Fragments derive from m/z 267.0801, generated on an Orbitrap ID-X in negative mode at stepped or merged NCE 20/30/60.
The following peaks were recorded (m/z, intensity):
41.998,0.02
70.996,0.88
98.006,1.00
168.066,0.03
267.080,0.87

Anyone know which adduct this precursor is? [M-H]-. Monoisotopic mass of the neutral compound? 268.0882. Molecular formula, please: C12H16N2O3S. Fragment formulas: 98.006 C4H4NS-. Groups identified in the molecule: carboxylic acid; amide; thiazole. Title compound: 1-(4-methyl-1,3-thiazole-5-amido)cyclohexane-1-carboxylic acid. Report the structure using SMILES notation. Cc1ncsc1C(=O)NC1(C(=O)O)CCCCC1.
